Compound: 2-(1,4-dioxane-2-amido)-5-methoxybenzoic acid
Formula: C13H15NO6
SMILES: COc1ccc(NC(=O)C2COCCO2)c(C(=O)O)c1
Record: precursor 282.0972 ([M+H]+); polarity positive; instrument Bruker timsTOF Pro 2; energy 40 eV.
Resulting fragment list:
[73.029:155] [87.045:486] [95.050:63] [122.061:710] [134.061:65] [146.061:84] [150.056:1000] [162.056:91] [174.056:101] [176.035:87] [178.050:145] [192.067:80]
CCS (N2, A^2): 159.3
